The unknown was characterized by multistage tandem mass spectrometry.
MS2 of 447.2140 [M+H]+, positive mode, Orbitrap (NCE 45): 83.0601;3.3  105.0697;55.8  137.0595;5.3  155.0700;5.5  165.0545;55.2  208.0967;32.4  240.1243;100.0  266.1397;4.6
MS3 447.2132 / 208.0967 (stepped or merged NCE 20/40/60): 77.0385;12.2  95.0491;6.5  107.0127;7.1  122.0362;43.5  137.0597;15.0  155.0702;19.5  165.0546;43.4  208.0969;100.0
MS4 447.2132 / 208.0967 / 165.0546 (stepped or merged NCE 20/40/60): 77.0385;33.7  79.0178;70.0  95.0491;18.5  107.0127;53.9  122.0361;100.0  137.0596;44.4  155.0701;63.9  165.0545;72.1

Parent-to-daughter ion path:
C24H27N6O3+, minus C13H13N5 gives C11H14NO3+, minus C2H5N gives C9H9O3+
Proposed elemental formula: C24H26N6O3. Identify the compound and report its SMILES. c1c(OC)cc(C(=O)NCCn2ncc3c(NCCc4ccccc4)ncnc32)cc1OC.
